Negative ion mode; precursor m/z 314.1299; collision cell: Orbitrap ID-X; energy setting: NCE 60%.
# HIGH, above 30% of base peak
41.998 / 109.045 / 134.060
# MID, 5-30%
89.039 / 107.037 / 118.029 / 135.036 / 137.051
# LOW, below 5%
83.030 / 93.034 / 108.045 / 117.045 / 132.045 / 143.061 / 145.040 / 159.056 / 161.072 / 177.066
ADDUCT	[M-H]-
CANDIDATE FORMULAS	C12H19ClFN7 (-0.9 ppm), C17H18FN3O2 (-3.6 ppm), C10H23FN3O5P (+3.9 ppm); 19 CHNOPSFCl formulas within 5 ppm
FORMULA	C17H18FN3O2
FRAGMENTS	137.051 C7H6FN2-, 134.060 C8H8NO-, 41.998 CNO-
RDBE	10
SMILES	C(=O)(NN=Cc1ccc(F)cc1)C(C)Nc1ccccc1OC
